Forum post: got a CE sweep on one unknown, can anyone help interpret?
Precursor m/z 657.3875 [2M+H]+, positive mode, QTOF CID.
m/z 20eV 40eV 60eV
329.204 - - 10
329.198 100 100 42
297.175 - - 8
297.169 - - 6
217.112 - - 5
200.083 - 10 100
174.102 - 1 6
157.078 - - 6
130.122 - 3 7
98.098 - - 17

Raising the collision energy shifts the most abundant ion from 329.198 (C18H25N4O2+) to 200.083 (C11H10N3O+).
Question: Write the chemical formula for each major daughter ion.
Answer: 329.198 C18H25N4O2+; 200.083 C11H10N3O+; 98.098 C6H12N+
Question: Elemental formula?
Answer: C18H24N4O2
Question: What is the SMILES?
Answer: c1c(CNC(=O)NC2CCCCC2OC)cccc1-n1ccnc1
